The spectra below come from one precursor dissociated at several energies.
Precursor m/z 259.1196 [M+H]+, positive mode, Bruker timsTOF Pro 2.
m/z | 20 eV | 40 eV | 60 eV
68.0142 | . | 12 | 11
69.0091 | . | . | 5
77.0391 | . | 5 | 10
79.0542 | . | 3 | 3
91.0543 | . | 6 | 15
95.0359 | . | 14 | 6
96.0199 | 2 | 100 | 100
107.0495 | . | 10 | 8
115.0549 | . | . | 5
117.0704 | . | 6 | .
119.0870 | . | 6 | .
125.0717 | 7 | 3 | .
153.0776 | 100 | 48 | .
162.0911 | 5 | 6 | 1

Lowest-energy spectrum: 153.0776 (C6H9N4O+) on top. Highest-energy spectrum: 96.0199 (C3H2N3O+) on top.
1. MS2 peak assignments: 153.0776 C6H9N4O+, 107.0495 C7H7O+, 96.0199 C3H2N3O+, 95.0359 C3H3N4+, 91.0543 C7H7+, 77.0391 C6H5+, 68.0142 C3H2NO+
2. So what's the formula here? C13H14N4O2
3. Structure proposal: n1n[nH]cc1C(=O)N1Cc2ccccc2OCC1C
4. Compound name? 3-methyl-4-(1H-1,2,3-triazole-4-carbonyl)-2,3,4,5-tetrahydro-1,4-benzoxazepine
